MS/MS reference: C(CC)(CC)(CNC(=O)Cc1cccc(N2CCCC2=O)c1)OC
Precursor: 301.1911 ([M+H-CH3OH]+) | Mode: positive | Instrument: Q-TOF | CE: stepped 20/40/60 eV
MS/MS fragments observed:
91.055;105,100.113;320,118.066;115,119.073;75,130.066;65,131.074;69,146.097;185,174.092;1000,202.087;734,219.114;661,301.192;448
